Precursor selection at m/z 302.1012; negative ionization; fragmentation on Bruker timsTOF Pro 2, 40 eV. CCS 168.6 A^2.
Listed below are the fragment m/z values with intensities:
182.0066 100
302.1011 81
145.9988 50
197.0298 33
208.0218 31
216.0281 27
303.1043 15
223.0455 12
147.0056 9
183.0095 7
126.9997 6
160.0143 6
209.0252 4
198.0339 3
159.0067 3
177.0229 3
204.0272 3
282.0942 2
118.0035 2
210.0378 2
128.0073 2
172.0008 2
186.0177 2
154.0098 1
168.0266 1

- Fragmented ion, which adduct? [M-H]-
- What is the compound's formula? C14H16F3NO3
- Molecular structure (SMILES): CN(CC1CCCCO1)C(=O)c1cc(F)c(F)c(O)c1F
